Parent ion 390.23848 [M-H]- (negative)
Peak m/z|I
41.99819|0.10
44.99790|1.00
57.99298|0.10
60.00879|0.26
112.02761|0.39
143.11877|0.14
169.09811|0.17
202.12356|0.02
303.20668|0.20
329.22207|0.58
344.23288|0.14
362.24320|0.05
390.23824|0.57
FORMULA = C21H33N3O4
SMILES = CNC(=O)C(NC(=O)C(CCCc1ccccc1)C(C)N(O)C=O)C(C)(C)C
INSTRUMENT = Orbitrap ID-X, MSn scans merged into one pseudo-MS2
COLLISION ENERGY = NCE 15/20/40/60 merged
